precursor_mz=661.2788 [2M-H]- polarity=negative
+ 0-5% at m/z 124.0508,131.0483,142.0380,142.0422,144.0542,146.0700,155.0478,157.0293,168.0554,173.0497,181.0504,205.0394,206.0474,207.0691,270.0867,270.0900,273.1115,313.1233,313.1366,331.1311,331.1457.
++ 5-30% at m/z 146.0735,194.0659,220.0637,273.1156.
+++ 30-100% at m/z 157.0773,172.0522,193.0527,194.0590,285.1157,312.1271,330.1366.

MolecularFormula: C19H17N5O
Annotate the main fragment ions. 330.1366 C19H16N5O-; 312.1271 C19H14N5-; 285.1157 C18H13N4-; 220.0637 C12H6N5-; 193.0527 C11H5N4-; 172.0522 C9H6N3O-; 157.0773 C10H9N2-; 146.0735 C8H8N3-
Tentative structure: CNc1ccc(C#N)cc1NC(=O)c1cnn(Cc2ccccc2)c1
Instrument: Bruker timsTOF Pro 2
Collision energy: 60 eV
Collision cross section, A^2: 252.9
